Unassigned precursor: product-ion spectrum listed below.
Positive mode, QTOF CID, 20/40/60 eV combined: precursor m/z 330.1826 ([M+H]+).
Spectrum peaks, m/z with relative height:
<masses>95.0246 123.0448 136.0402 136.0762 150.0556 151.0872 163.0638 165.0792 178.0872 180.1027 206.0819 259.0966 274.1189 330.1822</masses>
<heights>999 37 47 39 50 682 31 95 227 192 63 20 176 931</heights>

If [M+H]+ is correct, the neutral compound is 330.1826 - 1.0073 = 329.1753 Da.
For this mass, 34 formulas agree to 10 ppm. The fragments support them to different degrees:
C18H23N3O3 +4.2 ppm, 100%
C13H24ClN7O +6.8 ppm, 99%
C12H24N7O2P +7.3 ppm, 97%
C11H20FN9O2 +8.9 ppm, 97%
Looks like C18H23N3O3 is the answer: fragments fit, +4.2 ppm, RDBE 9.
My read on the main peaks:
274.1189 C14H16N3O3+, loss of butene (C4H8)
206.0819 C11H12NO3+, loss of C7H12N2
180.1027 C10H14NO2+, loss of C8H10N2O
178.0872 C10H12NO2+, loss of C8H12N2O
165.0792 C9H11NO2+, loss of C9H13N2O
151.0872 C8H11N2O+, loss of C10H13NO2
95.0246 C4H3N2O+, loss of C14H21NO2
Spectrum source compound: COc1ccc2c(c1)N(C(=O)c1cnn(CC(C)C)c1)CC(C)O2, C18H23N3O3.
